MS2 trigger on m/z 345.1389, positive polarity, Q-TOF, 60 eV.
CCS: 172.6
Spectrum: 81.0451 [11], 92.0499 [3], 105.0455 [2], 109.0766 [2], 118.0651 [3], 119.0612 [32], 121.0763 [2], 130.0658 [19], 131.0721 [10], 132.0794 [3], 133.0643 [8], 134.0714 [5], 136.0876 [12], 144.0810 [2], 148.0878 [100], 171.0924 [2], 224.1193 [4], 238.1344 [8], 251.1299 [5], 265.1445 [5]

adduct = [M+H]+
formula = C17H20N4O2S
groups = aniline nitrogen, sulfonamide, benzene ring, pyrimidine
smiles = CS(=O)(=O)N1CCN(c2ccnc(C3CC3)n2)Cc2ccccc21
